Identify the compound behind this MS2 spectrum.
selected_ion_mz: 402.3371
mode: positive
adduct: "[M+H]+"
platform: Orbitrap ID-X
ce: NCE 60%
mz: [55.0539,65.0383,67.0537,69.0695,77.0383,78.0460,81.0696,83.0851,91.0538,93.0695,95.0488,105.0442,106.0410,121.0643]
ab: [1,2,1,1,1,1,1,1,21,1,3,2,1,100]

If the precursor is [M+H]+, then M = 402.3371 - 1.0073 = 401.3298 Da.
How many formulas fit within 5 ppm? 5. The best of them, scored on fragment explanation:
C19H43N7S -0.6 ppm, 7%
C26H43NO2 +1.1 ppm, 99%
C21H44ClN5 +3.2 ppm, 4%
C19H40FN7O +4.9 ppm, 10%
Top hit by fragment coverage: C26H43NO2 [+1.1 ppm, RDBE 6]
Explaining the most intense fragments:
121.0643 C8H9O+, loss of C18H35NO
95.0488 C6H7O+, loss of C20H37NO
91.0538 C7H7+, loss of C19H37NO2; benzyl/tropylium
Chemical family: Benzenoids > Phenol ethers
It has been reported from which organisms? Lepidium meyenii
Hit: (9Z)-N-[(3-Methoxyphenyl)methyl]-9-octadecenamide, C26H43NO2, CCCCCCCCC=CCCCCCCCC(=O)NCc1cccc(OC)c1
